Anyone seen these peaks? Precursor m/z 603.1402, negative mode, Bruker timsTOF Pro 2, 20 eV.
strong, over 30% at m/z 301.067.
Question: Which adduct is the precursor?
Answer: [2M-H]-
Question: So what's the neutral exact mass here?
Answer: 302.0725
Question: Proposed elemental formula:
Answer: C15H14N2O3S
Question: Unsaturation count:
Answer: 10
